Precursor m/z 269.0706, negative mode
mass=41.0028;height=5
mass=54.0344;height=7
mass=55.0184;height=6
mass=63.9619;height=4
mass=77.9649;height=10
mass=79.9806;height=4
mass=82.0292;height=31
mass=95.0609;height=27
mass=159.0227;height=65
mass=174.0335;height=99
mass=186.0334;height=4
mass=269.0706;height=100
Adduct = [M-H]-
Formula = C10H14N4O3S
Smiles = Cc1nn(C)cc1S(=O)(=O)NCc1ocnc1C
Instrument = Orbitrap ID-X
Collision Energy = stepped or merged NCE 20/30/60
